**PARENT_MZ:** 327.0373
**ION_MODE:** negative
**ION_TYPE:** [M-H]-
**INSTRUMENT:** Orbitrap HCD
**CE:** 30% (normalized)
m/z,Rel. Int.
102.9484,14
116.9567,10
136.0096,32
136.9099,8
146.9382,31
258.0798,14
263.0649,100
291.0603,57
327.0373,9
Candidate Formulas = C14H14ClFN2O2S (-0.8 ppm), C10H13FO11 (+1.2 ppm), C12H8ClF3N6 (-1.6 ppm), C15H18ClO2PS (-2.4 ppm), C17H13ClN2OS (+2.6 ppm); 56 CHNOPSFCl formulas within 5 ppm
Formula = C17H13ClN2OS
Precursor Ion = C17H12ClN2OS-
Fragments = 291.0603 C17H11N2OS-; 263.0649 C16H11N2S-; 136.0096 C6H4N2S-; 116.9567 C4H2ClS-
Groups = amide, benzene ring, thiophene, aryl chloride
Smiles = CC(=NNC(=O)c1cccc2ccccc12)c1ccc(Cl)s1
Name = N'-[1-(5-chloro-2-thienyl)ethylidene]-1-naphthohydrazide
